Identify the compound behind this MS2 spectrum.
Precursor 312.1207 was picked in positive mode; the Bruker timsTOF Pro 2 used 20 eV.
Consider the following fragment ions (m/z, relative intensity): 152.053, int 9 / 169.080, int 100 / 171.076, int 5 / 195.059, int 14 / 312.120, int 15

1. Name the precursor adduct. [M+H]+
2. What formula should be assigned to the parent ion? C14H22N3OS2+
3. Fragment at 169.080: C8H13N2S+
4. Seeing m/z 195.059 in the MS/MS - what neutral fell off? C5H11NS
5. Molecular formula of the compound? C14H21N3OS2
6. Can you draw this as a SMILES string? S1CCC(CNC(=O)N2CCCC2c2csc(C)n2)C1
7. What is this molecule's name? 2-(2-methyl-1,3-thiazol-4-yl)-N-[(thiolan-3-yl)methyl]pyrrolidine-1-carboxamide
